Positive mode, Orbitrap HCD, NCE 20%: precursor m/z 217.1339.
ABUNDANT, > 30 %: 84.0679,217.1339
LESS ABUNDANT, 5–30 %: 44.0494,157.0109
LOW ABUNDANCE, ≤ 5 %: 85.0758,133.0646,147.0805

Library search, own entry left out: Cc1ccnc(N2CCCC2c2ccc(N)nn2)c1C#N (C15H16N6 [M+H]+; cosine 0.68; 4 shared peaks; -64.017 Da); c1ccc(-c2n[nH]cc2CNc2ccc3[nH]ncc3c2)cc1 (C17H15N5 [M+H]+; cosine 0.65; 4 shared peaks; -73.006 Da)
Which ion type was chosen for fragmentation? [M+H]+
Molecular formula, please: C13H16N2O
Rings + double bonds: 7
Which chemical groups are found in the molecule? benzene ring
Structural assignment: c1ccc(C2CC2)c(OCC2=NCCN2)c1
Compound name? cirazoline
